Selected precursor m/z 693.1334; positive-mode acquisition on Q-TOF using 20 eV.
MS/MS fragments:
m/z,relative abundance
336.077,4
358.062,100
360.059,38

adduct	[2M+Na]+
neutral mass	335.0724
formula	C17H15ClFNO3
